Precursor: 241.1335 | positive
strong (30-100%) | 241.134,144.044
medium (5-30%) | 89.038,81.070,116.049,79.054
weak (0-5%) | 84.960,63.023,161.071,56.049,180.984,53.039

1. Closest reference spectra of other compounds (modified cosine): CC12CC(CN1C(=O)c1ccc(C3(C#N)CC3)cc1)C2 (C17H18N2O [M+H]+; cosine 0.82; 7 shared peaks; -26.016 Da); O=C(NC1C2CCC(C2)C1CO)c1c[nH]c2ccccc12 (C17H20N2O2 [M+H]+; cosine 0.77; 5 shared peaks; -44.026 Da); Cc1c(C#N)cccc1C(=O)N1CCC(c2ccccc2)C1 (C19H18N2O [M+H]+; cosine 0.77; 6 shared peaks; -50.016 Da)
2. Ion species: [M+H-H2O]+
3. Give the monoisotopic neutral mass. 258.1368
4. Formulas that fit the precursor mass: C15H18N2O2 (-0.2 ppm), C6H20FN6O2P (-0.6 ppm), C8H18N8S (-2.8 ppm), C10H19ClN6 (+3.2 ppm); 9 CHNOPSFCl formulas within 5 ppm
5. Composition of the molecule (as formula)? C15H18N2O2
6. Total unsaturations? 8
7. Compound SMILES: C(=O)(NC1CCCC1CN)c1cc2ccccc2o1
8. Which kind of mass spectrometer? Orbitrap ID-X, MSn scans merged into one pseudo-MS2
9. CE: merged NCE 20/40/60
